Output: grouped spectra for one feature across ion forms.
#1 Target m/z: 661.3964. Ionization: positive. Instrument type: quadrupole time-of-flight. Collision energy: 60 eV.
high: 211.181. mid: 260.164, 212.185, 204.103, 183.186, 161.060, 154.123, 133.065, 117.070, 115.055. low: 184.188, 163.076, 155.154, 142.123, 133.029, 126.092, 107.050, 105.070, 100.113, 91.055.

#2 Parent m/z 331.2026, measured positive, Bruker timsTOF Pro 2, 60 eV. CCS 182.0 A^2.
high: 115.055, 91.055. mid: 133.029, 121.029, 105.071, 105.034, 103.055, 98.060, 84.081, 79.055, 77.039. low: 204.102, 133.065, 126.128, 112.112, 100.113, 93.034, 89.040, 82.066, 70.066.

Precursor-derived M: 330.1946 from 661.3964 as [2M+H]+; 330.1953 from 331.2026 as [M+H]+.
1. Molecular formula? C19H26N2O3
2. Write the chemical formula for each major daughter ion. from the [2M+H]+ precursor, 260.164 C16H22NO2+, 204.103 C12H14NO2+, 161.060 C10H9O2+, 117.070 C9H9+, 115.055 C9H7+
3. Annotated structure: CC(C)CN1CCN(C(=O)c2ccccc2OC2CC2)C(C)C1=O
